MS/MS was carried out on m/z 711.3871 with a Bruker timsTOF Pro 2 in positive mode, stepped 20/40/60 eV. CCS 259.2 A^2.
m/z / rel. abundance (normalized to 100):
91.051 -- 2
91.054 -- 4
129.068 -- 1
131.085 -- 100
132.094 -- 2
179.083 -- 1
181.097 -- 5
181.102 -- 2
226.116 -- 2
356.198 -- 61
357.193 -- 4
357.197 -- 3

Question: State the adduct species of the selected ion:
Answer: [2M+H]+
Question: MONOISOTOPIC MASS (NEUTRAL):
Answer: 355.1896
Question: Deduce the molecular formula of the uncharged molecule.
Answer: C20H25N3O3
Question: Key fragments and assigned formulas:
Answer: 356.198 C20H26N3O3+, 181.097 C9H13N2O2+, 131.085 C10H11+, 91.054 C7H7+
Question: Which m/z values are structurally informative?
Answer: 91.054 = benzyl/tropylium
Question: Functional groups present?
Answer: amide, imide, tertiary amine, benzene ring, pyrrolidine
Question: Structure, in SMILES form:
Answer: CC12CN(CC(=O)NC(c3ccccc3)C3CC3)CC1(C)C(=O)NC2=O
